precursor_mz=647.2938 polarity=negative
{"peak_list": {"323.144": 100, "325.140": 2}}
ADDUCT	[2M-H]-
NEUTRAL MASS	324.1508
FORMULA	C16H24N2O3S
INSTRUMENT	Bruker timsTOF Pro 2
COLLISION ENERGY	20 eV
CCS	251.0
